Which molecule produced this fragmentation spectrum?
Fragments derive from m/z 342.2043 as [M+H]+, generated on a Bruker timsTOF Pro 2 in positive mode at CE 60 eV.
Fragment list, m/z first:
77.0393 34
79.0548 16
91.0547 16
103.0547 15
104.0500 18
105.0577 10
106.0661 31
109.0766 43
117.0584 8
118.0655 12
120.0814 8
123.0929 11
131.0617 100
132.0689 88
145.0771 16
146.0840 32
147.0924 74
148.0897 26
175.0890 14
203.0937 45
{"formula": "C17H23N7O", "smiles": "Cc1nn(C)c(C)c1-c1cc(C(=O)N(C)C(C)c2cnn(C)c2)[nH]n1"}
